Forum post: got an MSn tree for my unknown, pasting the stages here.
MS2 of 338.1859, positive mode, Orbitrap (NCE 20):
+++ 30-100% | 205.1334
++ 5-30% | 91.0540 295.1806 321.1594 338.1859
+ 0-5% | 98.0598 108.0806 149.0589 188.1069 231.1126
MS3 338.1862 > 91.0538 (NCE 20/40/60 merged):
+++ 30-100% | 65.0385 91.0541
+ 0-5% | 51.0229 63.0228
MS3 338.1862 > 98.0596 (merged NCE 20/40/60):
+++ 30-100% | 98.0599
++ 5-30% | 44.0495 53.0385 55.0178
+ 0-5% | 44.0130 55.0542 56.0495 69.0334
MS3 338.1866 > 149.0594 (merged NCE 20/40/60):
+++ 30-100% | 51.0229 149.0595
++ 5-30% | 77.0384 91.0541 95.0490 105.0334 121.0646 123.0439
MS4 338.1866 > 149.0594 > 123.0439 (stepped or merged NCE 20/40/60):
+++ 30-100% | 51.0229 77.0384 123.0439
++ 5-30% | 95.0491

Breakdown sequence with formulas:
C20H24N3O2+ -(C13H17N3O2)-> C7H7+
C20H24N3O2+ -(C15H16N2O)-> C5H8NO+
1. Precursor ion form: [M+H]+
2. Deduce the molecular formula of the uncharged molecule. C20H23N3O2
3. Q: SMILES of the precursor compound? Cc1ccc(N2CC(CNC(=O)NCc3ccccc3)CC2=O)cc1
